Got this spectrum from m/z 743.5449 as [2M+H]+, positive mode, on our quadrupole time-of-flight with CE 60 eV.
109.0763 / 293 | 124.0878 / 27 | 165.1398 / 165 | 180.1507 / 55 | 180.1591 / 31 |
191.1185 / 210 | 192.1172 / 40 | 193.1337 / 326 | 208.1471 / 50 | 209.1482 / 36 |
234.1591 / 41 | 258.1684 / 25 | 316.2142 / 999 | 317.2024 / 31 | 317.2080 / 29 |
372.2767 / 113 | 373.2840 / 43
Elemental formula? C21H33N5O
Precursor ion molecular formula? C42H67N10O2+
How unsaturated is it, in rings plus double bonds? 8
Propose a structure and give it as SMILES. Cc1c(C(C)NCc2ccc(N3CCOC(C)C3)nc2)cnn1C(C)(C)C
